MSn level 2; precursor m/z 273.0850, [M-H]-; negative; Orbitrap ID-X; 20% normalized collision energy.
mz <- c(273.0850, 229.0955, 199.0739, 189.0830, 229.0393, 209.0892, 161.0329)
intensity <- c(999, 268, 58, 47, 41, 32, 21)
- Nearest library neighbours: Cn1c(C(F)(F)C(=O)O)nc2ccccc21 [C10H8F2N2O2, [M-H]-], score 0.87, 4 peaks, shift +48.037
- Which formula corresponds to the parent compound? C12H13F3N2O2
- Formula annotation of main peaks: 229.0955 C11H12F3N2-, 209.0892 C11H11F2N2-, 189.0830 C11H10FN2-
- What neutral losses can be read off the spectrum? CO2 (carbon dioxide) to 229.0955
- Give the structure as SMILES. O=C(O)C1CCN(c2ccc(C(F)(F)F)cn2)CC1
